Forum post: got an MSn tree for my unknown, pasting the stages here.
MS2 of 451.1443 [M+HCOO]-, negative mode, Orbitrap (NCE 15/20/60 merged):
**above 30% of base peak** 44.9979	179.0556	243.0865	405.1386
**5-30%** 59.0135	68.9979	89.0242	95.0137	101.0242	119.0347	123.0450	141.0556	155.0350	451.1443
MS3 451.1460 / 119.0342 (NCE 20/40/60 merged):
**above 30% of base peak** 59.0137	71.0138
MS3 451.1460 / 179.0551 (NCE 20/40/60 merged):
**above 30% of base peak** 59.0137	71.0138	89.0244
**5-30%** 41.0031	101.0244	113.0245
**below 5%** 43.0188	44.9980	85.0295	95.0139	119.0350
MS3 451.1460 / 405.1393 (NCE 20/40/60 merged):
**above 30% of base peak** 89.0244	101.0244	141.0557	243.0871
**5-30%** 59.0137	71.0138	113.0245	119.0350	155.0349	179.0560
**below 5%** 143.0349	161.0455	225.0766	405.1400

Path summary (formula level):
C18H27O13-, minus C14H20O9 gives C4H7O4-
C18H27O13-, minus C12H16O7 gives C6H11O6-
C18H27O13-, minus CH2O2 gives C17H25O11-
Formula	C17H26O11
Smiles	COC(=O)C1=COC(OC2OC(CO)C(O)C(O)C2O)C2C(C)OC(O)CC12
Name	Morroniside
